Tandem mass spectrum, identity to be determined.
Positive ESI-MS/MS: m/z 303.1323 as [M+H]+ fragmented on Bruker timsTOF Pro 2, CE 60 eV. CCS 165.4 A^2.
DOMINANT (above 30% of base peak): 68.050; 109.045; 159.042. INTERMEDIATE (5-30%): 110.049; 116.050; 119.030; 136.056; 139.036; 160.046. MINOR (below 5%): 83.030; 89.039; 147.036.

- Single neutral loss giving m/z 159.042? C6H12N2O2
- Identify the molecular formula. C14H17F3N2O2
- Anyone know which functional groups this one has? amide, methoxy, secondary amine, benzene ring, pyrrolidine, trifluoromethyl
- Assigned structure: COC1CNCC1NC(=O)Cc1ccccc1C(F)(F)F
